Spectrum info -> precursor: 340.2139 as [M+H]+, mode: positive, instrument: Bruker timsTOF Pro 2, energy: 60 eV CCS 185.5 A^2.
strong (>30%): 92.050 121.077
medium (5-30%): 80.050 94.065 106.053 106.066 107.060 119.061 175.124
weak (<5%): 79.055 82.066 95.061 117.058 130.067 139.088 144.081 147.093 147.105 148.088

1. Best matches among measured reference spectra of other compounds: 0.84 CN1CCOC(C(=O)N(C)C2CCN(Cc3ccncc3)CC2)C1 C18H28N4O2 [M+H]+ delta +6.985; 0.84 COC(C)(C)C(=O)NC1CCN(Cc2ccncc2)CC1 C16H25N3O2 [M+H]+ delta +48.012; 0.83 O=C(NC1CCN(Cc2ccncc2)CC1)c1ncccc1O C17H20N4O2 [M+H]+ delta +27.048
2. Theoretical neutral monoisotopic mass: 339.2059
3. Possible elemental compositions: C19H25N5O (+2.1 ppm), C18H30ClN3O (-3.3 ppm), C16H29N5OS (-7.8 ppm), C12H30N5O4P (+9.1 ppm); 21 CHNOPSFCl formulas within 10 ppm
4. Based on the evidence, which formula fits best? C19H25N5O
5. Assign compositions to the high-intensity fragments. 121.077 C7H9N2+; 106.066 C7H8N+; 92.050 C6H6N+
6. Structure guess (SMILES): CN(C)c1ccnc(C(=O)NC2CCN(Cc3ccncc3)CC2)c1
